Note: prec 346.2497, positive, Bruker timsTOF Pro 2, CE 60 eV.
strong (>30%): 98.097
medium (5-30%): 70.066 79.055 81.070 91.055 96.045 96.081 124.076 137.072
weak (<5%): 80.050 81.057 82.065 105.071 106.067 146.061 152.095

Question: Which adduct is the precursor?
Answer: [M+H]+
Question: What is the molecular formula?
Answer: C20H31N3O2
Question: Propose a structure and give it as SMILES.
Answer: CC1(O)CCCN(C(=O)NCc2ccc(CN3CCCCC3)cc2)C1
Question: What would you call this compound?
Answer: 3-hydroxy-3-methyl-N-({4-[(piperidin-1-yl)methyl]phenyl}methyl)piperidine-1-carboxamide
